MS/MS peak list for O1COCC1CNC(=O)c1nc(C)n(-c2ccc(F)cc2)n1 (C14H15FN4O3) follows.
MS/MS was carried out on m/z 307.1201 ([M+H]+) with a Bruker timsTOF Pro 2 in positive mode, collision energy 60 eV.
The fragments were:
large (30-100%): 83.029 / 95.029 [C6H4F+] / 135.036
medium (5-30%): 107.029 / 108.025 / 123.035 / 204.057 [C10H7FN3O+]
small (0-5%): 75.024 / 203.073 [C10H8FN4+]
Ion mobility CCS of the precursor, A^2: 173.2
